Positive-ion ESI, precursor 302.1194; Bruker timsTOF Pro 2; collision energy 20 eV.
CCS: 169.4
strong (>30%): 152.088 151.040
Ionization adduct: [M+H]+. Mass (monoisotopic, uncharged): 301.1114. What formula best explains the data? C17H16FNO3. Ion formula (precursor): C17H17FNO3+. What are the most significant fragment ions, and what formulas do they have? 152.088 C9H11FN+; 151.040 C8H7O3+. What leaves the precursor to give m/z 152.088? C8H6O3. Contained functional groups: amide; phenol; methoxy; benzene ring; aryl fluoride. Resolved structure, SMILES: COc1ccc(C(=O)NC2(c3cccc(F)c3)CC2)c(O)c1.
